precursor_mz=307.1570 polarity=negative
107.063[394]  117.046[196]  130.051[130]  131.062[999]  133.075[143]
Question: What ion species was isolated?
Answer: [M-H]-
Question: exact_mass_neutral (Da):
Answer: 308.1637
Question: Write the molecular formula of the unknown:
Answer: C18H20N4O
Question: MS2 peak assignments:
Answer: 131.062 C8H7N2-, 117.046 C7H5N2-, 107.063 C6H7N2-
Question: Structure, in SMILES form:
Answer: Cc1ncc(C(=O)NC2Cc3ccccc3C2N)c(C2CC2)n1
Question: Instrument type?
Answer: Bruker timsTOF Pro 2
Question: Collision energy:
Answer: 60 eV
Question: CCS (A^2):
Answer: 180.4
